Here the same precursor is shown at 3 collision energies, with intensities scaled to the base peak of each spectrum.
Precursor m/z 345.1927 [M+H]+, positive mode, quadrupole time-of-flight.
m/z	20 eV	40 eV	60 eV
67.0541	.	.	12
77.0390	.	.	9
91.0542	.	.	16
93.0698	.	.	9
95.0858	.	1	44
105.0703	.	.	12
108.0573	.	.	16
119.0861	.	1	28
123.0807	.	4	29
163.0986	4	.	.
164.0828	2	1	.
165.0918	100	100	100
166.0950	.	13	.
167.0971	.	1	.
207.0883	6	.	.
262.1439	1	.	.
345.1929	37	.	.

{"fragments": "165.0918 C10H13O2+, 123.0807 C8H11O+, 119.0861 C9H11+, 108.0573 C5H6N3+, 105.0703 C8H9+, 95.0858 C7H11+, 91.0542 C7H7+, 67.0541 C5H7+", "formula": "C18H24N4O3", "smiles": "c1(C(C)(C)C)cc(C(=O)N2CCC(C(=O)Nc3cn[nH]c3)C2)c(C)o1"}
